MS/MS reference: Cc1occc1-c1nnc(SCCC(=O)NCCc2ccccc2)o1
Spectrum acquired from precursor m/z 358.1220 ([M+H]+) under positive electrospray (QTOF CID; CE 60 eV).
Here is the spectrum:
Product m/z | Rel. Int. | annotation
---: | ---: | ---:
77.0387 | 13 | C6H5+
79.0545 | 16 | C6H7+
103.0546 | 14 | C8H7+
105.0701 | 100 | C8H9+
106.0289 | 2 | 
107.0370 | 6 | 
CCS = 183.0
